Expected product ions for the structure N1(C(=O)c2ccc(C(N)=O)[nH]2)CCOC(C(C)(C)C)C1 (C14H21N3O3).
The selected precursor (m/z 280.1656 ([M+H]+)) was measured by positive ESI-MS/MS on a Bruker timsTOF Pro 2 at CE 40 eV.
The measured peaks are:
193.0620 2 C9H9N2O3+
164.0347 10 C8H6NO3+
163.0507 13 C8H7N2O2+
144.1389 3 C8H18NO+
137.0352 2 C6H5N2O2+
120.0087 100 C6H2NO2+
119.0246 3 C6H3N2O+
92.0137 10 C5H2NO+
88.0758 2 C4H10NO+
74.0609 6 C3H8NO+
Collision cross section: 170.4
